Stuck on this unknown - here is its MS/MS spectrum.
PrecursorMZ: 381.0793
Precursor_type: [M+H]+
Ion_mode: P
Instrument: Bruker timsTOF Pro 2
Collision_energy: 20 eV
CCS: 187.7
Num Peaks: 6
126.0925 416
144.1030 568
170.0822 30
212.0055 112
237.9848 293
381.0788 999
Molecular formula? C16H17ClN4O3S. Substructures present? carboxylic acid; urea; benzene ring; piperidine; aryl chloride. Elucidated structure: OC(=O)CC1CCCN(C(=O)Nc2nnc(-c3cccc(Cl)c3)s2)C1.
